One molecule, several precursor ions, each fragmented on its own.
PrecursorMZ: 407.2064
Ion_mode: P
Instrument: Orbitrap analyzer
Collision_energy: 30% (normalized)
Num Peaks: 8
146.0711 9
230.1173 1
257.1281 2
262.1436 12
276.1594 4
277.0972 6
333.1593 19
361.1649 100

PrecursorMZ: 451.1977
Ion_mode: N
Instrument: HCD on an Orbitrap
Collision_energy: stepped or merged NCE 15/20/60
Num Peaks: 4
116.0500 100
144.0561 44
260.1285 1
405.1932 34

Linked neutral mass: 406.1991 from 407.2064 as [M+H]+; 406.1995 from 451.1977 as [M+HCOO]-
Q: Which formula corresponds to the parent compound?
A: C23H26N4O3
Q: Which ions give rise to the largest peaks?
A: from the [M+H]+ precursor, 361.1649 C21H21N4O2+, 333.1593 C21H21N2O2+, 277.0972 C17H13N2O2+, 262.1436 C15H20NO3+, 146.0711 C8H8N3+
Q: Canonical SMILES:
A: CCOC(=O)C1=C(C)NC2=C(C(=O)CC(C)(C)C2)C1c1cn(-c2ccccc2)nn1
